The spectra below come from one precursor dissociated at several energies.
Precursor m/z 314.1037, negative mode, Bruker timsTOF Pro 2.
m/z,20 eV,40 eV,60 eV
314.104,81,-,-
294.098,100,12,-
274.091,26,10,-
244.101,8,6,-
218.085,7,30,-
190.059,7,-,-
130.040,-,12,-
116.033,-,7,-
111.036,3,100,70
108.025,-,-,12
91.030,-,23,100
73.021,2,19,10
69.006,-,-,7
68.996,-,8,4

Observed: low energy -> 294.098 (C13H11F3N5-) base peak; high energy -> 91.030 (C5H3N2-) base peak.
- Adduct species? [M-H]-
- Peak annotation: 294.098 C13H11F3N5-; 274.091 C13H10F2N5-; 218.085 C10H9FN5-; 130.040 C7H4N3-; 111.036 C5H4FN2-; 108.025 C6H3FN-; 91.030 C5H3N2-
- Chemical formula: C13H13F4N5
- Assigned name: 6-fluoro-N-{[6-(trifluoromethyl)-5H,6H,7H,8H-[1,2,4]triazolo[4,3-a]pyridin-3-yl]methyl}pyridin-2-amine
- Write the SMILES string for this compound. Fc1cccc(NCc2nnc3n2CC(C(F)(F)F)CC3)n1
